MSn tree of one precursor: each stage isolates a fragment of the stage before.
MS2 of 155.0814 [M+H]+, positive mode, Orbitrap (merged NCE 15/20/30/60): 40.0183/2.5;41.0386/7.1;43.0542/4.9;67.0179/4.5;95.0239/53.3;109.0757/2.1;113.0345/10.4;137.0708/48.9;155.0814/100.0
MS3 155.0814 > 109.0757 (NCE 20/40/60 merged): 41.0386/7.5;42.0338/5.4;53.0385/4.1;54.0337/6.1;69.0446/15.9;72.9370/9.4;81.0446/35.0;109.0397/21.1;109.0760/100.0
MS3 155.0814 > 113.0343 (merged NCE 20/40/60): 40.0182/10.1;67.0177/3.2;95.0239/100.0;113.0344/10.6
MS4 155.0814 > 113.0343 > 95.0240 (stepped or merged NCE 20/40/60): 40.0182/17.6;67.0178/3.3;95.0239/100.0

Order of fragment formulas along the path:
C7H11N2O2+ -(CH2O2)-> C6H9N2+
C7H11N2O2+ -(C3H6)-> C4H5N2O2+ -(H2O)-> C4H3N2O+
- Molecular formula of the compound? C7H10N2O2
- Structural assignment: CC(C)n1ccc(C(=O)O)n1
